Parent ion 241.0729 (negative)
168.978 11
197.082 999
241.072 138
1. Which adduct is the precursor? [M-H]-
2. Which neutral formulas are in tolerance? C12H10N4O2 (-0.8 ppm), C7H11ClN8 (+2.7 ppm), C11H14O6 (+4.7 ppm); 10 CHNOPSFCl formulas within 5 ppm
3. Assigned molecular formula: C12H10N4O2
4. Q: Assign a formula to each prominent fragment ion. 197.082 C11H9N4-
5. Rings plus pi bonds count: 10
6. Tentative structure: Cn1cc(-c2cn3ccc(C(=O)O)cc3n2)cn1
7. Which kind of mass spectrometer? Orbitrap ID-X
8. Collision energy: NCE 20%
